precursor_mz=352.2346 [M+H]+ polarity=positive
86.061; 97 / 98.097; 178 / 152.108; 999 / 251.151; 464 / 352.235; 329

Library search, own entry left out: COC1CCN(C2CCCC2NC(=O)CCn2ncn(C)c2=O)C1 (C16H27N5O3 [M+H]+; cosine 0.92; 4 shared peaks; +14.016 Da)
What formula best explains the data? C17H29N5O3
Top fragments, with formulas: 251.151 C12H19N4O2+, 152.108 C9H14NO+, 98.097 C6H12N+, 86.061 C4H8NO+
What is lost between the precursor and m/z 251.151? C5H11NO
IHD? 6
Please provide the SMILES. COC1CCN(C2CCCC2N(C)C(=O)CCn2ncn(C)c2=O)C1
MS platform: Bruker timsTOF Pro 2
Collision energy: 20/40/60 eV combined
Collision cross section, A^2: 175.5
